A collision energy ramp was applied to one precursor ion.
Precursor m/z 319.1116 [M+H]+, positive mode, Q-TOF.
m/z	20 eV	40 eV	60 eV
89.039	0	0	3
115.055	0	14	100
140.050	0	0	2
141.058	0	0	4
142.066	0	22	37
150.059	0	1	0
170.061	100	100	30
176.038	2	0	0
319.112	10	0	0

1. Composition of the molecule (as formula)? C16H18N2O3S
2. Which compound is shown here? 3-(3-methanesulfonylpyrrolidine-1-carbonyl)-4-phenyl-1H-pyrrole
3. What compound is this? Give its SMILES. CS(=O)(=O)C1CCN(C(=O)c2c[nH]cc2-c2ccccc2)C1
